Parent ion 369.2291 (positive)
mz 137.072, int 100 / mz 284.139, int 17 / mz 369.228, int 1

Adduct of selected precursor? [M+H]+. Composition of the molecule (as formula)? C21H28N4O2. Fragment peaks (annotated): 284.139 C16H18N3O2+; 137.072 C7H9N2O+. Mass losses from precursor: C5H11N (piperidine) to 284.139. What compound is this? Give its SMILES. Cc1ccc(N(CC(=O)N2CCCCC2)C(=O)c2c(C)nn(C)c2C)cc1. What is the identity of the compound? 1,3,5-trimethyl-N-(4-methylphenyl)-N-[2-oxo-2-(piperidin-1-yl)ethyl]-1H-pyrazole-4-carboxamide. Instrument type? Bruker timsTOF Pro 2. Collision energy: stepped 20/40/60 eV. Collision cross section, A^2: 195.8.
